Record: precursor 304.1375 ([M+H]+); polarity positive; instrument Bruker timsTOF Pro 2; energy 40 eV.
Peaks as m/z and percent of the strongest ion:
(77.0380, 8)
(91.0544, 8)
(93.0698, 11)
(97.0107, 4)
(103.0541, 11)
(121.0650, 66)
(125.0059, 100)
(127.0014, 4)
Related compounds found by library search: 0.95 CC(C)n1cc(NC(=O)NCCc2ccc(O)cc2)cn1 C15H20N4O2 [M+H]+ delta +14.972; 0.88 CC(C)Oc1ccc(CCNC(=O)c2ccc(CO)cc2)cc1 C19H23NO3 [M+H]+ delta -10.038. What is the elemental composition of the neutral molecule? C17H21NO2S. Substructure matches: amide; benzene ring; thiophene. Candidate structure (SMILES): Cc1ccc(C(=O)NCCc2ccc(OC(C)C)cc2)s1.
